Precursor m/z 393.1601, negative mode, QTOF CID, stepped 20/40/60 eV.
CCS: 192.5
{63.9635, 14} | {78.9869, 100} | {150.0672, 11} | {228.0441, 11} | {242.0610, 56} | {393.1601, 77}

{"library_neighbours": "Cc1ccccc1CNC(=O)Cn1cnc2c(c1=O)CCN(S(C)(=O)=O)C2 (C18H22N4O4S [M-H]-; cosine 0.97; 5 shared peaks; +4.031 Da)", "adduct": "[M-H]-", "candidate_formulas": "C18H26N4O4S (-0.3 ppm), C14H29ClF2N2O6 (-2.1 ppm), C17H31ClN2O4S (-4.9 ppm); 111 CHNOPSFCl formulas within 10 ppm", "formula": "C18H26N4O4S", "smiles": "CS(=O)(=O)N1CCc2c(ncn(CC(=O)NCCC3=CCCCC3)c2=O)C1"}
